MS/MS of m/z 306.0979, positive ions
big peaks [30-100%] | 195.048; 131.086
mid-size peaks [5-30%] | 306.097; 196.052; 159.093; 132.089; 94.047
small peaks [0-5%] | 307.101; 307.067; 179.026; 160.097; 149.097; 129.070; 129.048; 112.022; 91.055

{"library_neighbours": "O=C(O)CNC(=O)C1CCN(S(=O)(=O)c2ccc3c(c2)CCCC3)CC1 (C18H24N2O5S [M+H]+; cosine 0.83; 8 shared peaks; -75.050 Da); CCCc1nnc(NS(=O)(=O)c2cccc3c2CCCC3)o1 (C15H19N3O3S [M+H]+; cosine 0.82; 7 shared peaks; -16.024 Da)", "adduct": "[M+H]+", "candidate_formulas": "C13H17F2NO3S (+3.0 ppm), C9H16F4N3O2P (-3.3 ppm), C10H22Cl2FN3S (+3.5 ppm), C9H16FN7S2 (+4.5 ppm), C14H10F3N5 (+5.9 ppm); 44 CHNOPSFCl formulas within 10 ppm", "formula": "C13H17F2NO3S", "precursor_ion": "C13H18F2NO3S+", "fragments": "112.022 C5H6NS+, 94.047 C3H6F2N+, 91.055 C7H7+", "name": "N-(2,2-difluoro-3-hydroxypropyl)-5,6,7,8-tetrahydronaphthalene-2-sulfonamide", "smiles": "O=S(=O)(NCC(F)(F)CO)c1ccc2c(c1)CCCC2", "instrument": "Bruker timsTOF Pro 2", "collision_energy": "20 eV", "ccs": "167.6"}
